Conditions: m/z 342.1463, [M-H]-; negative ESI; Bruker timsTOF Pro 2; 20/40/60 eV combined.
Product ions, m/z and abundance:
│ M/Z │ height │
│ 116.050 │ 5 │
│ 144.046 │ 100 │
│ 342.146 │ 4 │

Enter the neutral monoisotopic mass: 343.1532
Formula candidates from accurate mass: C18H21N3O4 (+1.1 ppm), C11H18FN9O3 (+5.6 ppm), C13H19F2N7O2 (-9.5 ppm); 51 CHNOPSFCl formulas within 10 ppm
Based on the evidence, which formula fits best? C18H21N3O4
What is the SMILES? CNC(=O)C1(COC)CCCN1C(=O)c1cc2ccccc2c(=O)[nH]1
